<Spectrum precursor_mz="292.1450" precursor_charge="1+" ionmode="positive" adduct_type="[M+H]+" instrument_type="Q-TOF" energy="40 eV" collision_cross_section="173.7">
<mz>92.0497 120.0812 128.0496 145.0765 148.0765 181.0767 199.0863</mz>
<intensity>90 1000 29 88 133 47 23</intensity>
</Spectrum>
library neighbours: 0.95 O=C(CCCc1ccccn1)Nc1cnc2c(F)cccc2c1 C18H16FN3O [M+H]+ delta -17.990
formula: C18H17N3O
fragments: 181.0767 C12H9N2+; 148.0765 C9H10NO+; 145.0765 C9H9N2+; 120.0812 C8H10N+; 92.0497 C6H6N+
rdbe: 12
name: 4-(pyridin-2-yl)-N-(quinolin-3-yl)butanamide
smiles: c1c(NC(=O)CCCc2ccccn2)cnc2ccccc12
